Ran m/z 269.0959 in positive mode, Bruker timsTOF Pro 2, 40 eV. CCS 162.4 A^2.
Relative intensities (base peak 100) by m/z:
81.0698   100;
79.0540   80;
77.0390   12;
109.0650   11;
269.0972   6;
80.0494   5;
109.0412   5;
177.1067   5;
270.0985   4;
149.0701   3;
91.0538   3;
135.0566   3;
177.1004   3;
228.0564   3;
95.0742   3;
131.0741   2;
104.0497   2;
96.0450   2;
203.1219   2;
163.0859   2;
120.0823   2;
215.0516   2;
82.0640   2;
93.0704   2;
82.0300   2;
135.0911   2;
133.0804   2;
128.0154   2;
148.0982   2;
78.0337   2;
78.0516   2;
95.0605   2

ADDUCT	[M+H]+
PRECURSOR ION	C12H17N2O3S+
FORMULA	C12H16N2O3S
RDBE	6
SMILES	O=S1(=O)CCC(c2noc(C3CC3C3CC3)n2)C1
NAME	3-(5-{[1,1'-bi(cyclopropane)]-2-yl}-1,2,4-oxadiazol-3-yl)-1lambda6-thiolane-1,1-dione
